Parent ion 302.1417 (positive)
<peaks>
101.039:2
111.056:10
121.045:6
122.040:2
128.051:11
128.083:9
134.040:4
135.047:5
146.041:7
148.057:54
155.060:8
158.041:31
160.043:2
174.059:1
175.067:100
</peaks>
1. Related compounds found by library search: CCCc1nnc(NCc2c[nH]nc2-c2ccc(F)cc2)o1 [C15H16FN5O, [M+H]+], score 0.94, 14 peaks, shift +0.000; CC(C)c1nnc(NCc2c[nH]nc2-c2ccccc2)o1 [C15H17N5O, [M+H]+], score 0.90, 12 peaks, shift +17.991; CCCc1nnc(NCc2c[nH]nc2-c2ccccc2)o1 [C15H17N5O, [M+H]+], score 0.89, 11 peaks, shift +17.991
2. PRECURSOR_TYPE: [M+H]+
3. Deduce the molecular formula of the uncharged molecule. C15H16FN5O
4. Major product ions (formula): 175.067 C10H8FN2+, 158.041 C10H5FN+, 155.060 C10H7N2+, 146.041 C9H5FN+, 128.083 C5H10N3O+, 111.056 C5H7N2O+
5. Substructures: benzene ring; pyrazole; aryl fluoride
6. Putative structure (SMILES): c1[nH]nc(-c2ccccc2F)c1CNc1nnc(CCC)o1
7. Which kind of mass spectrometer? Bruker timsTOF Pro 2
8. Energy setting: 40 eV
9. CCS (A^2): 168.0
